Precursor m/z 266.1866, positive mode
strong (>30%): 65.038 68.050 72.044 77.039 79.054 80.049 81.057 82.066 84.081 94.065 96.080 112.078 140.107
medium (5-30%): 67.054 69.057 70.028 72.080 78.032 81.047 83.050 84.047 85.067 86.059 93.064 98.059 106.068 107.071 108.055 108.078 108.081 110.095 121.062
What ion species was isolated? [M+H]+
Molecular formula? C14H23N3O2
Parent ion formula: C14H24N3O2+
Going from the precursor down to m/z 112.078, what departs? C8H14N2O
Degree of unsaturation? 5
In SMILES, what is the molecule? c1(CN2CCOCC3(CC3)C2)noc(C(C)(C)C)n1
Which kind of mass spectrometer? Bruker timsTOF Pro 2
Collision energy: 60 eV
CCS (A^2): 164.2
